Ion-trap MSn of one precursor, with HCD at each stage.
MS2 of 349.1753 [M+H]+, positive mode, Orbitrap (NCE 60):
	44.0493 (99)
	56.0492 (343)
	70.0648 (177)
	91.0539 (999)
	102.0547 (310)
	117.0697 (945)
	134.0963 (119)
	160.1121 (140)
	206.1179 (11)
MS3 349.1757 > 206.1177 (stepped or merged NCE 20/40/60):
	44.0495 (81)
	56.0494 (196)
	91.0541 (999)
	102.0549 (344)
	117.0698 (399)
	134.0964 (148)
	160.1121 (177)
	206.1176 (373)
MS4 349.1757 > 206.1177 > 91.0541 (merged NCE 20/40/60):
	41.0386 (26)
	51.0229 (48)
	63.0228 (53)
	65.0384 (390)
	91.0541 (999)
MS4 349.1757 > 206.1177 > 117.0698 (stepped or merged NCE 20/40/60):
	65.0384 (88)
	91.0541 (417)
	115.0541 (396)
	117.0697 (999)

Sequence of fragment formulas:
C18H25N2O5+ -(C6H9NO3)-> C12H16NO2+ -(C5H9NO2)-> C7H7+
C18H25N2O5+ -(C6H9NO3)-> C12H16NO2+ -(C3H7NO2)-> C9H9+
Q: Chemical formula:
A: C18H24N2O5
Q: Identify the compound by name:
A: Enalaprilat
Q: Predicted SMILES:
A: CC(NC(CCc1ccccc1)C(=O)O)C(=O)N1CCCC1C(=O)O
